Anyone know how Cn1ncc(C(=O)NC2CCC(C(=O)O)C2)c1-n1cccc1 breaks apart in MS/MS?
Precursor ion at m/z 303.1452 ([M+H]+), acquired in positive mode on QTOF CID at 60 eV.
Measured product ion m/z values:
ions = [
    (80.0494,0.19,"C5H6N+"),
    (92.0496,0.66,"C6H6N+"),
    (93.0446,0.26,"C5H5N2+"),
    (103.0415,0.59),
    (104.0492,0.59),
    (105.0449,0.30),
    (117.0448,0.23,"C7H5N2+"),
    (118.0523,0.17),
    (119.0608,0.73),
    (146.0720,0.18,"C8H8N3+"),
    (159.0434,0.27),
    (174.0666,1.00,"C9H8N3O+")
]
Ion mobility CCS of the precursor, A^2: 167.6
